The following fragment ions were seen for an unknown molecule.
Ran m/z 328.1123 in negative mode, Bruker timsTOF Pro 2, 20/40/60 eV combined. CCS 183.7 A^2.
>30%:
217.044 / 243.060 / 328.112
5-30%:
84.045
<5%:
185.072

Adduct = [M-H]-
Formula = C17H19N3O2S
Groups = lactam, thioether, benzene ring, pyrimidine
Smiles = Cc1c(-c2ccccc2)[nH]c(SCCN2CCCC2=O)nc1=O
